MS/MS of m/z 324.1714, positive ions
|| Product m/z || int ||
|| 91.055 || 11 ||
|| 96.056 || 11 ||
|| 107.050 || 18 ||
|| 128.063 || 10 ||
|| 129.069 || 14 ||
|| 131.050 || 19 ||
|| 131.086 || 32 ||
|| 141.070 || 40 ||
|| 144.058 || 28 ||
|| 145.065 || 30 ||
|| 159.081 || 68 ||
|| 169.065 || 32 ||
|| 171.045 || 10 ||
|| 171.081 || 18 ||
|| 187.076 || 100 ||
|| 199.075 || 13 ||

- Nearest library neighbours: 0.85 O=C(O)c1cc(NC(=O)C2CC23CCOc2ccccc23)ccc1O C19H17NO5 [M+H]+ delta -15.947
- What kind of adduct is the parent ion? [M+H]+
- Formula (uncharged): C19H21N3O2
- Major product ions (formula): 187.076 C12H11O2+; 169.065 C12H9O+; 159.081 C11H11O+; 145.065 C10H9O+; 144.058 C8H6N3+; 141.070 C11H9+; 131.086 C10H11+; 131.050 C9H7O+
- Precursor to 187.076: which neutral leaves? C7H11N3
- Top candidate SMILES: O=C(Nc1cnn(CC2CC2)c1)C1CC12CCOc1ccccc12
- MS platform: Bruker timsTOF Pro 2
- Which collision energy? 40 eV
- Collision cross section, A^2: 189.6
